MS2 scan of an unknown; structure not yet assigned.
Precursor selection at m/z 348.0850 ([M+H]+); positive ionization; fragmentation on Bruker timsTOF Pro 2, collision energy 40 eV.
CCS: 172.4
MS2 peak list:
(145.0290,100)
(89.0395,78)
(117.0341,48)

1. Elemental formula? C18H12F3NO3
2. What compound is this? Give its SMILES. c1ccc2c(=O)oc(C(=O)N(CC(F)F)c3ccc(F)cc3)cc2c1
3. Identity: N-(2,2-difluoroethyl)-N-(4-fluorophenyl)-1-oxo-1H-isochromene-3-carboxamide
